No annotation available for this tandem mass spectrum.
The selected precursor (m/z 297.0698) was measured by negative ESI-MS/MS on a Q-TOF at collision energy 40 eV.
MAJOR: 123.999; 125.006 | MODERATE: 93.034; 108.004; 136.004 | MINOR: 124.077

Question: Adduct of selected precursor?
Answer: [M-H]-
Question: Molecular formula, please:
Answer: C16H14N2O2S
Question: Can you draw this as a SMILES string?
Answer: Oc1ccccc1SCc1nnc(Cc2ccccc2)o1
